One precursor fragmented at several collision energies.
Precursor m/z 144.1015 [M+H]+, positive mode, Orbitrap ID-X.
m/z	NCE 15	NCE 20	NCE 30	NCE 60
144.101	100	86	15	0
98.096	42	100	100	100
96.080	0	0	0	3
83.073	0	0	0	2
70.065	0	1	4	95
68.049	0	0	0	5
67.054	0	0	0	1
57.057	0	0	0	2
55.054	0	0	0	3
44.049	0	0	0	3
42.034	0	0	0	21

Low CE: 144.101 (C7H14NO2+) most intense. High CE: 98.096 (C6H12N+) most intense.
Identify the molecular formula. C7H13NO2. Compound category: Organic acids and derivatives > Carboxylic acids and derivatives. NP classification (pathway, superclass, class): Alkaloids > Ornithine alkaloids > Pyrrolidine alkaloids. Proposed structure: CN1CCCCC1C(=O)O. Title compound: 1-Methylpiperidine-2-carboxylic acid. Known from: Erythrochiton brasiliensis.
